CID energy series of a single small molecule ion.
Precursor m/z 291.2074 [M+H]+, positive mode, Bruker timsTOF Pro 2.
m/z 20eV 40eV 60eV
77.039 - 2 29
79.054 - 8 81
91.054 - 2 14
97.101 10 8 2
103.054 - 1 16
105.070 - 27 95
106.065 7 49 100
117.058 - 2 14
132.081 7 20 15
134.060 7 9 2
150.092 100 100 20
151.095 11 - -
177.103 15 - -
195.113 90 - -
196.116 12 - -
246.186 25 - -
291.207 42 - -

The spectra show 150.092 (C9H12NO+) as the strongest signal at low energy, with 106.065 (C7H8N+) taking its place at high energy.
1. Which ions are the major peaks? 246.186 C16H24NO+; 195.113 C10H15N2O2+; 177.103 C10H13N2O+; 150.092 C9H12NO+; 132.081 C9H10N+; 117.058 C8H7N+; 106.065 C7H8N+; 105.070 C8H9+
2. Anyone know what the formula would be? C17H26N2O2
3. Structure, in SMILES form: CC1CCCCC1OCCNC(C(N)=O)c1ccccc1
4. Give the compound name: 2-({2-[(2-methylcyclohexyl)oxy]ethyl}amino)-2-phenylacetamide
